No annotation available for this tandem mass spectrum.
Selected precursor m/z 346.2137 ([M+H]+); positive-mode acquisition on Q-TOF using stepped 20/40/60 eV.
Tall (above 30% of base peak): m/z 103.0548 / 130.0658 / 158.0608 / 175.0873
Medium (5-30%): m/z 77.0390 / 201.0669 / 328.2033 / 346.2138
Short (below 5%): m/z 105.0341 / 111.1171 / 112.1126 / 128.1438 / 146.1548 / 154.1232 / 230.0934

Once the [M+H]+ adduct is accounted for, M = 346.2137 - 1.0073 = 345.2064 Da.
26 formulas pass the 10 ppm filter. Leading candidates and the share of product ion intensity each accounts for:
C19H27N3O3 +3.4 ppm, 100%
C9H25F2N9O3 +4.6 ppm, 59%
C24H27NO -8.2 ppm, 68%
Fragment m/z 175.0873 (C10H11N2O+) is derivable from C19H27N3O3 only; C24H27NO lacks the atoms for it.
C19H27N3O3 explains the most fragment signal, so it is taken as the formula (+3.4 ppm, 8 rings plus double bonds).
Sub-formulas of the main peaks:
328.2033 C19H26N3O2+, loss of water (H2O)
201.0669 C11H9N2O2+, loss of C8H19NO
175.0873 C10H11N2O+, loss of C9H17NO2
158.0608 C10H8NO+, loss of C9H20N2O2
146.1548 C8H20NO+, loss of C11H8N2O2
130.0658 C9H8N+, loss of C10H20N2O3
77.0390 C6H5+, loss of C13H23N3O3; phenyl
Portions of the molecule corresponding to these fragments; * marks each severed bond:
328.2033 *C(C(C)C)C(C)(C)CNC(=O)NCc1coc(-c2ccccc2)n1
201.0669 *C(=O)NCc1coc(-c2ccccc2)n1
175.0873 *NCc1coc(-c2ccccc2)n1
158.0608 *Cc1coc(-c2ccccc2)n1
We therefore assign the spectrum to CC(C)C(O)C(C)(C)CNC(=O)NCc1coc(-c2ccccc2)n1, a compound of formula C19H27N3O3.
